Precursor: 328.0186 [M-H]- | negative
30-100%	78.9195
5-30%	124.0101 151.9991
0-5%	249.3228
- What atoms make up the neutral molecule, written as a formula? C13H16BrNO4
- Predicted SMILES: CCN(CCC(=O)O)C(=O)c1ccc(Br)cc1OC
- Instrument: Bruker timsTOF Pro 2
- Which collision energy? 60 eV
- Collision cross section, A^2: 178.8
